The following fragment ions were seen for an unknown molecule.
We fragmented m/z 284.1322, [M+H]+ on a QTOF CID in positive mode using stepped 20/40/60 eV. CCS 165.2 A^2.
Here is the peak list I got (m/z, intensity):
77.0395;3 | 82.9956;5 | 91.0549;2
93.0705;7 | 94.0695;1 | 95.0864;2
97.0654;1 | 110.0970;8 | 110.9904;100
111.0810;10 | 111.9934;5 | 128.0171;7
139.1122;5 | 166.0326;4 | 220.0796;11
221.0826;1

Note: [M+H]+ assumed; M = 284.1322 - 1.0073 = 283.1249 Da.
There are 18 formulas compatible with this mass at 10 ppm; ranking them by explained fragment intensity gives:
C14H21NO3S +2.5 ppm, 94%
C7H18FN7O2S +8.0 ppm, 33%
C8H22N5O2PS +6.1 ppm, 25%
C12H15F2N5O +1.6 ppm, 21%
On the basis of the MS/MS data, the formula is C14H21NO3S (+2.5 ppm; 5 rings and double bonds).
Given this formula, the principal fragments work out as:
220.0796 C12H14NOS+, loss of C2H8O2
128.0171 C5H6NOS+, loss of C9H16O2
111.0810 C7H11O+, loss of C7H11NO2S
110.9904 C5H3OS+, loss of C9H19NO2
110.0970 C7H12N+, loss of C7H10O3S
93.0705 C7H9+, loss of C7H13NO3S
82.9956 C4H3S+, loss of C10H19NO3
Identified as CCOC1CC(O)(CNC(=O)c2cccs2)C1(C)C (molecular formula C14H21NO3S).
